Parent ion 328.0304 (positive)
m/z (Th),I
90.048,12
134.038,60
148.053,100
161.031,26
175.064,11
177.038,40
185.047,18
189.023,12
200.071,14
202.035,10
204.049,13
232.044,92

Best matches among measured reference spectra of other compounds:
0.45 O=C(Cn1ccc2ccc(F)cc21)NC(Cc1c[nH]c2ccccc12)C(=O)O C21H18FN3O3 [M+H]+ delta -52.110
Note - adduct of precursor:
[M+H]+
Possible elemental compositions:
C13H13NO5S2 (-1.2 ppm), C7H12F3NO8S (-1.4 ppm), C9HF4N9O (-2.7 ppm), C17H11ClNO2P (+4.7 ppm), C8H6ClF4N7O (-8.3 ppm); 91 CHNOPSFCl formulas within 10 ppm
What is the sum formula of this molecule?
C13H13NO5S2
Proposed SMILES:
COC(=O)c1ccc(S(=O)(=O)Nc2ccsc2)cc1OC
MS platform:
Bruker timsTOF Pro 2
CE:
40 eV
CCS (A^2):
254.2
